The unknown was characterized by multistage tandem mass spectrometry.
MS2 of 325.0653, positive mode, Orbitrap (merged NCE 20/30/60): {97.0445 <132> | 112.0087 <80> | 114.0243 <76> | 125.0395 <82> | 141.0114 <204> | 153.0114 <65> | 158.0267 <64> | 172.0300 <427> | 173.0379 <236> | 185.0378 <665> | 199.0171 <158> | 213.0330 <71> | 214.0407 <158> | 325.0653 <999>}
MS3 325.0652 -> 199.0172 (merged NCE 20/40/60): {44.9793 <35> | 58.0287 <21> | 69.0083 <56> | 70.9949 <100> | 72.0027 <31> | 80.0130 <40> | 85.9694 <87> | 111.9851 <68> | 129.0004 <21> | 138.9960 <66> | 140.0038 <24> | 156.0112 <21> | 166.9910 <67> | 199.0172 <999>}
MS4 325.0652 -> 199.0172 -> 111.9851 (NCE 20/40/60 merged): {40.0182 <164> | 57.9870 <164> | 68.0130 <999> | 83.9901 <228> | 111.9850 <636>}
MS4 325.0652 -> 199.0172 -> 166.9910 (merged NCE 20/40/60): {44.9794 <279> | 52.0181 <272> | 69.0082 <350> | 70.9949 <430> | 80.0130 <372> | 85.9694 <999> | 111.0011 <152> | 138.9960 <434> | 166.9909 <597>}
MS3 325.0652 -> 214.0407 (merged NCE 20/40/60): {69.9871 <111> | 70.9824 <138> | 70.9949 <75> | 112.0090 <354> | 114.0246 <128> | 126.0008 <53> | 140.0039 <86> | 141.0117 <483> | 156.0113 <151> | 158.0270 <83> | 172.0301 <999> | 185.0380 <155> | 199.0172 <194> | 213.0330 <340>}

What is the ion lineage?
C14H14FN2O4S+ -(C7H7FO)-> C7H7N2O3S+ -(C3H5NO2)-> C4H2NOS+
C14H14FN2O4S+ -(C7H7FO)-> C7H7N2O3S+ -(CH4O)-> C6H3N2O2S+
C14H14FN2O4S+ -(C6H4FO)-> C8H10N2O3S+
adduct: [M+H]+
formula: C14H13FN2O4S
smiles: COC(=O)c1sc(NC(=O)COc2ccccc2F)nc1C
name: methyl 2-{[(2-fluorophenoxy)acetyl]amino}-4-methyl-1,3-thiazole-5-carboxylate
